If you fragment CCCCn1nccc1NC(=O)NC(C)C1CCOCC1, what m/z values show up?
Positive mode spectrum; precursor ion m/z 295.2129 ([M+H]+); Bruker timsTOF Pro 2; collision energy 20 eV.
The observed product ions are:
**up to 5%** 113.0968
**5 to 30%** 130.1234, 84.0566, 110.0355
**over 30%** 166.0980, 140.1188, 295.2137
